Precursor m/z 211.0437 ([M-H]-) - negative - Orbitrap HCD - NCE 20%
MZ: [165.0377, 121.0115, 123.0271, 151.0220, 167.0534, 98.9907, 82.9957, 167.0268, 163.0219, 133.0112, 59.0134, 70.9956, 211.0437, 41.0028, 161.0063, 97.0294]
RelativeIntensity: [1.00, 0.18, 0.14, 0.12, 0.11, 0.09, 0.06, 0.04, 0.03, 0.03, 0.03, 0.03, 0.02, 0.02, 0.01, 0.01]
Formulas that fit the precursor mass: C8H6F2N4O (0.0 ppm), C10H12O3S (+1.2 ppm), C8H14F2S2 (+2.3 ppm), C10H10ClFN2 (-3.2 ppm), C7H13FO4S (-4.2 ppm). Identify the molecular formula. C10H12O3S. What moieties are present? carboxylic acid; thiophene. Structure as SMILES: O=C(O)C1(c2cccs2)CCOCC1.
